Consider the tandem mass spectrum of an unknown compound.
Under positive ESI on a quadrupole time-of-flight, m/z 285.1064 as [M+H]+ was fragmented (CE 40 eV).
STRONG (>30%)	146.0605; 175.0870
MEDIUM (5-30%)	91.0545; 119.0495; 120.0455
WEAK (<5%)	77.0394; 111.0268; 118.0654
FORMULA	C16H16N2OS
SMILES	N#Cc1ccccc1OCCN1CCc2sccc2C1
